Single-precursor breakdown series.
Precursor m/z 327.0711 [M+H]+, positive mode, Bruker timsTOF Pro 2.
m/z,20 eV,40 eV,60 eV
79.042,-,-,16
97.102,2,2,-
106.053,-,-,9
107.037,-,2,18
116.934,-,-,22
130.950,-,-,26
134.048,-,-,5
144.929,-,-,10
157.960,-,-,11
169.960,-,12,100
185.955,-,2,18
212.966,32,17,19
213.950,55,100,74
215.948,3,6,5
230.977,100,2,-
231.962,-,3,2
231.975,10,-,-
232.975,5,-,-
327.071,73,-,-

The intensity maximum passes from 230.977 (C7H8BrN2O2+) at low energy to 169.960 (C6H5BrN+) at high energy.
Which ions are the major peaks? 230.977 C7H8BrN2O2+, 213.950 C7H5BrNO2+, 212.966 C7H6BrN2O+, 185.955 C6H5BrNO+, 169.960 C6H5BrN+, 157.960 C5H5BrN+, 107.037 C6H5NO+, 79.042 C5H5N+. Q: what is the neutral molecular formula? C14H19BrN2O2. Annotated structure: C1CC(C)CCC1NC(=O)c1cn(C)cc(Br)c1=O.
